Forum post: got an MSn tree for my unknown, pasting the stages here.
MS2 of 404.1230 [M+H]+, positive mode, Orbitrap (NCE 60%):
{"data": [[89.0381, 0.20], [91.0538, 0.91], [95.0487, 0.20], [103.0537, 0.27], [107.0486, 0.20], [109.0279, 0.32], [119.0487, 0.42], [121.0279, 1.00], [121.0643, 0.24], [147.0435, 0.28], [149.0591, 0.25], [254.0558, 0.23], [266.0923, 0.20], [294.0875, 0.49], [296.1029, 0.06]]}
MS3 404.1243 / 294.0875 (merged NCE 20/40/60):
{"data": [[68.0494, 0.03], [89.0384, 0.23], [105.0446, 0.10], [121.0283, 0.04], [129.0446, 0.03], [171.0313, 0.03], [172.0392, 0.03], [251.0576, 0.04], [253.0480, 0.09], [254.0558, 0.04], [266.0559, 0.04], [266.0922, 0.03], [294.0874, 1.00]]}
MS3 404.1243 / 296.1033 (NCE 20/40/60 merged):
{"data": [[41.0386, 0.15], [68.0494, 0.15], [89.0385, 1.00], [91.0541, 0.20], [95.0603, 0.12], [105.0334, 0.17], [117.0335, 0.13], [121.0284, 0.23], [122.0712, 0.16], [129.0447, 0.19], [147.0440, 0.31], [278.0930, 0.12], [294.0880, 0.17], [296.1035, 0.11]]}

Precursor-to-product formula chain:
C22H18N3O5+, minus C6H6O2 gives C16H12N3O3+
C22H18N3O5+, minus C6H4O2 gives C16H14N3O3+
Provide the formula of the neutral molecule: C22H17N3O5. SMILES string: O=C(Nc1cnn(CC2COc3ccccc3O2)c1)c1cc(=O)c2ccccc2o1.
